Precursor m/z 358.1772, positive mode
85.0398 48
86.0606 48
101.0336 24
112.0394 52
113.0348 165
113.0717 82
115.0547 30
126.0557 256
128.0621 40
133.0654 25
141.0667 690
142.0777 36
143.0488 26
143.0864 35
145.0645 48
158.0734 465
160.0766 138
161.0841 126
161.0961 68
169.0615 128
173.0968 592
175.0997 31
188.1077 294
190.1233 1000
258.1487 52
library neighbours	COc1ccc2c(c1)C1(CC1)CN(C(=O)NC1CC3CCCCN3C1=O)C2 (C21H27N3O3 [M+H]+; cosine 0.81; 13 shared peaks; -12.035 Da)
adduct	[M+H]+
formula	C19H23N3O4
precursor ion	C19H24N3O4+
fragments	190.1233 C12H16NO+; 188.1077 C12H14NO+; 173.0968 C12H13O+; 169.0615 C7H9N2O3+; 160.0766 C10H10NO+; 141.0667 C6H9N2O2+; 126.0557 C6H8NO2+; 113.0348 C4H5N2O2+
smiles	COc1ccc2c(c1)C1(CC1)CN(C(=O)CCCN1C(=O)CNC1=O)C2
instrument	Bruker timsTOF Pro 2
collision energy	40 eV
ccs	188.6
